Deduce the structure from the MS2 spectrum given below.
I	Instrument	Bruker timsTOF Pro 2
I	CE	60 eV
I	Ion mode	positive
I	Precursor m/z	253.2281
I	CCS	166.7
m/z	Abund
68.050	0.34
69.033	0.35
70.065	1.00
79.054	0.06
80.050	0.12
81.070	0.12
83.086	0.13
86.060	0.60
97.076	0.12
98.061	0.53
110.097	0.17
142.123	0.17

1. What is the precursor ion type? [M+H]+
2. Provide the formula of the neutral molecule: C15H28N2O
3. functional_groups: amide, tertiary amine, pyrrolidine
4. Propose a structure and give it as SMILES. CC(C)CNC(=O)C1CCN(C2CCCCC2)C1
5. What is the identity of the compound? 1-cyclohexyl-N-(2-methylpropyl)pyrrolidine-3-carboxamide
